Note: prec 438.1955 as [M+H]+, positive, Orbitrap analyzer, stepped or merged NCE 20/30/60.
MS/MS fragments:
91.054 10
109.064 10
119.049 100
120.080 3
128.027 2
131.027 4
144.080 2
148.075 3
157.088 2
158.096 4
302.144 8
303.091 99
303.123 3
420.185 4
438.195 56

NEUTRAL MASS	437.1885
DIAGNOSTIC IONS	91.054 = benzyl/tropylium
FORMULA	C23H27N5O2S
RDBE	13
GROUPS	amide; thioether; benzene ring
SMILES	CCc1cccc(C)c1NC(=O)CSc1nnc(CNC(=O)c2cccc(C)c2)n1C
